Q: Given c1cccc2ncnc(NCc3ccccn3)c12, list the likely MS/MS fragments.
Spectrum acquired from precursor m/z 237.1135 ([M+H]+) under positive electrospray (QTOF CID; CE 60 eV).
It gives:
m/z:92.050, h:999
m/z:65.039, h:403
m/z:131.061, h:269
m/z:104.049, h:172
m/z:77.038, h:142
m/z:80.050, h:137
m/z:102.034, h:79
m/z:129.045, h:36
m/z:192.068, h:35
m/z:103.043, h:28
m/z:130.052, h:26
m/z:107.060, h:25
m/z:78.034, h:24
Collision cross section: 151.0
